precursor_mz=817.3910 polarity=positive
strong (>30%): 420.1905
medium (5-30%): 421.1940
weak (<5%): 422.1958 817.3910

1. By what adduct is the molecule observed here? [2M+Na]+
2. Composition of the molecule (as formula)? C22H27N3O4
3. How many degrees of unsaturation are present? 11
4. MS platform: Bruker timsTOF Pro 2
5. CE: 20/40/60 eV combined
6. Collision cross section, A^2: 277.3
